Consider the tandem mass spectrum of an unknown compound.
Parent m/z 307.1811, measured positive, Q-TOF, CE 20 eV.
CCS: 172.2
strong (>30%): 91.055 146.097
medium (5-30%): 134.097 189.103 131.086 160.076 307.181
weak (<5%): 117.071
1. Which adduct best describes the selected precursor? [M+H]+
2. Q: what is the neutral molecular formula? C20H22N2O
3. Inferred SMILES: CC1CN(C(=O)NC2(c3ccccc3)CC2)C1c1ccccc1
